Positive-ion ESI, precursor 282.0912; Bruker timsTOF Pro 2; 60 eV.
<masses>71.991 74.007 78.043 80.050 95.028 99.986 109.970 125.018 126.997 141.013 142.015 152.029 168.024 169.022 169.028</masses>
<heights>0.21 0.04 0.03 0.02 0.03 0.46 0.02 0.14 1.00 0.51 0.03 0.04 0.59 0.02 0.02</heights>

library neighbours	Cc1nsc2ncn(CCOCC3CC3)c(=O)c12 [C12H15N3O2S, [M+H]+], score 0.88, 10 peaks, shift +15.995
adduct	[M+H]+
candidate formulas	C20H11NO (-0.5 ppm), C12H15N3O3S (+1.8 ppm), C8H15N3O8 (-7.1 ppm); 32 CHNOPSFCl formulas within 10 ppm
formula	C12H15N3O3S
fragments	168.024 C6H6N3OS+, 152.029 C6H6N3S+
rdbe	7
smiles	C(O)(Cn1cnc2snc(C)c2c1=O)C1(O)CCC1
